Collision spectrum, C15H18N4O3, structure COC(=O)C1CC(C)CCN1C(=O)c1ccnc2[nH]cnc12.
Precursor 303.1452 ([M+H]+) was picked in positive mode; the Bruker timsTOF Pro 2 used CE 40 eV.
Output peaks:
146.036 [1.000]
243.125 [0.569]
118.041 [0.420]
215.130 [0.170]
98.097 [0.113]
164.047 [0.047]
215.093 [0.047]
120.056 [0.027]
Ion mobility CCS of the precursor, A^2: 170.0
